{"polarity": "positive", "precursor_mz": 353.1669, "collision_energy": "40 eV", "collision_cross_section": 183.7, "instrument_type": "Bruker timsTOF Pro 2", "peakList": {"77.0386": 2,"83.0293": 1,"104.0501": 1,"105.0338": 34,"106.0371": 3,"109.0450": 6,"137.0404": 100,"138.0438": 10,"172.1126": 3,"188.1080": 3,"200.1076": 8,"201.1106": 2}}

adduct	[M+H]+
neutral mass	352.1587
precursor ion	C21H22FN2O2+
fragments	137.0404 C8H6FO+, 109.0450 C7H6F+, 105.0338 C7H5O+
formula	C21H21FN2O2
smiles	Cc1ccc(C(=O)NCC(C)(C)c2coc(-c3ccccc3)n2)c(F)c1
name	2-fluoro-4-methyl-N-[2-methyl-2-(2-phenyl-1,3-oxazol-4-yl)propyl]benzamide
